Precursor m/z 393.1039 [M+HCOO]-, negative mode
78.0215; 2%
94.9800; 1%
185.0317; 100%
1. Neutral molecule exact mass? 348.1059
2. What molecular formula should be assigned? C14H11F3N8
3. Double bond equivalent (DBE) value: 12
4. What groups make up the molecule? benzene ring, imidazole, trifluoromethyl
5. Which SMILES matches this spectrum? FC(F)(F)c1nc2ccccc2n1CCNc1ccc2nnnn2n1
6. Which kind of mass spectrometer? Orbitrap ID-X
7. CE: 60% (normalized)
